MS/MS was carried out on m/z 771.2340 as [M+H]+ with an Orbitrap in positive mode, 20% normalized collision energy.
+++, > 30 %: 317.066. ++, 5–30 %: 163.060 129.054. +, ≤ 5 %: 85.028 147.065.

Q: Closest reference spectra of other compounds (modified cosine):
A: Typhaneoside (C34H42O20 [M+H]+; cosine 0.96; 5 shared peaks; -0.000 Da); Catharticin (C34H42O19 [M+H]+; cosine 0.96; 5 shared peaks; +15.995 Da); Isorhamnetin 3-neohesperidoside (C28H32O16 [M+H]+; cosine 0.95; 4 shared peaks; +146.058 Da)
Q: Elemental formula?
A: C34H42O20
Q: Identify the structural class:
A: Flavonoids / Flavonoid glycosides
Q: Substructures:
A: phenol, alcohol, methoxy, glycoside, benzene ring
Q: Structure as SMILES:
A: COc1cc(O)c2c(=O)c(OC3OC(COC4OC(C)C(O)C(OC5OC(C)C(O)C(O)C5O)C4O)C(O)C(O)C3O)c(-c3ccc(O)c(O)c3)oc2c1
Q: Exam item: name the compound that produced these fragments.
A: Xanthorhamnin
